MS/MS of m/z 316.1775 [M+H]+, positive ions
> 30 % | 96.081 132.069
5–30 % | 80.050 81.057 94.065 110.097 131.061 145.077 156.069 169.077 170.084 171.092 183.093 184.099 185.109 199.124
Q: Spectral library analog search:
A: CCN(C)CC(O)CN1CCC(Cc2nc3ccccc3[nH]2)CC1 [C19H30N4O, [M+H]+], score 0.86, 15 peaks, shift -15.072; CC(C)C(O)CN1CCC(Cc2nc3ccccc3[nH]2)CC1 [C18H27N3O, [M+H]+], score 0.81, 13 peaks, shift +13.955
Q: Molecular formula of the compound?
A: C16H21N5O2
Q: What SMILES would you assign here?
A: NC(=O)NC(=O)CN1CCC(Cc2nc3ccccc3[nH]2)CC1
Q: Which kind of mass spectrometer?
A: Bruker timsTOF Pro 2
Q: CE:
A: 60 eV
Q: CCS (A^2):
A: 171.3
